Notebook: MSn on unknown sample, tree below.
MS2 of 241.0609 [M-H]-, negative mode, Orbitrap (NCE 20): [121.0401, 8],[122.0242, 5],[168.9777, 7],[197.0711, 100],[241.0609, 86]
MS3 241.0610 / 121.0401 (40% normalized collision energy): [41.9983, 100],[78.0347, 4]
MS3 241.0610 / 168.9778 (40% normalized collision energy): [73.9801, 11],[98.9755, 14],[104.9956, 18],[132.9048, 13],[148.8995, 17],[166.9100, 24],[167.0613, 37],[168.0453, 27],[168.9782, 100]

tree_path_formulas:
C13H9N2O3-, minus C7H4O2 gives C6H5N2O-
Identify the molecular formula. C13H10N2O3. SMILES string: O=C(O)c1cccc(NC(=O)c2cccnc2)c1.
